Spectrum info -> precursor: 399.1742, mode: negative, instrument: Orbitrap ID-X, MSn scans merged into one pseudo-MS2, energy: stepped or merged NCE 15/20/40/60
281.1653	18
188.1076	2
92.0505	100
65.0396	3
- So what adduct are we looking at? [M-H]-
- Neutral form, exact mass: 400.1821
- Formulas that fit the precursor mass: C22H28N2O3S (-1.5 ppm), C15H25FN8O2S (+2.4 ppm), C15H28N8OS2 (-3.2 ppm); 51 CHNOPSFCl formulas within 5 ppm
- Elemental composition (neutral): C22H28N2O3S
- Molecule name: 1-(4-tert-butylbenzyl)-1-(1,1-dioxidotetrahydrothiophen-3-yl)-3-phenylurea
- Write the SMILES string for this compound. CC(C)(C)c1ccc(CN(C(=O)Nc2ccccc2)C2CCS(=O)(=O)C2)cc1
